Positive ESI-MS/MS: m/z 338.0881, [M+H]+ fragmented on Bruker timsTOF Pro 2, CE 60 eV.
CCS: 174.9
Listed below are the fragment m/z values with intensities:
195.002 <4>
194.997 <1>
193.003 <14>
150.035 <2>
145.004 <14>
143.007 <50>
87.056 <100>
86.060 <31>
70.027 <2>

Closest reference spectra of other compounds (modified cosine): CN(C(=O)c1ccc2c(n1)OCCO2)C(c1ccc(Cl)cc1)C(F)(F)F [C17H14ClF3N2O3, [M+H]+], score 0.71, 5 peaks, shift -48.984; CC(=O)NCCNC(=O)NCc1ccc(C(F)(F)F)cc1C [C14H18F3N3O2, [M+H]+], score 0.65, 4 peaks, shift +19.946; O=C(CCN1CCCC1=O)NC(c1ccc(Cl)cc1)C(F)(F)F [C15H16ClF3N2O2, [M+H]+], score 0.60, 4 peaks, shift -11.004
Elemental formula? C13H15ClF3N3O2
SMILES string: CC(=O)NCCNC(=O)NC(c1ccc(Cl)cc1)C(F)(F)F
